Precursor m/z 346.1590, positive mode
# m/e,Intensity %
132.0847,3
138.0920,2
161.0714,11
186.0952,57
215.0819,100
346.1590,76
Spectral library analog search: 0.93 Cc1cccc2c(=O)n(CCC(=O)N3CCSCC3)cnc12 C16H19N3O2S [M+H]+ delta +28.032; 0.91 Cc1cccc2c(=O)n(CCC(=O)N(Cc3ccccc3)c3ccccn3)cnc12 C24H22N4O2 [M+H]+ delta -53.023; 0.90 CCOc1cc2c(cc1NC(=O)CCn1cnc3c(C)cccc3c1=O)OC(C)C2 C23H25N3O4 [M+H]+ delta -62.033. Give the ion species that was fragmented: [M+H]+. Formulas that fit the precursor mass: C18H23N3O2S (+1.8 ppm), C20H24ClNO2 (+6.3 ppm), C14H19N9S (+9.6 ppm); 57 CHNOPSFCl formulas within 10 ppm. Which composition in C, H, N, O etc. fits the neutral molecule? C18H23N3O2S. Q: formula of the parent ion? C18H24N3O2S+. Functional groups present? amide; thioether; benzene ring; piperidine; pyrimidine. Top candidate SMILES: C(=O)(CCn1cnc2c(C)cccc2c1=O)N1CCC(SC)CC1. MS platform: Bruker timsTOF Pro 2. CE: 20 eV. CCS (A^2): 184.8.
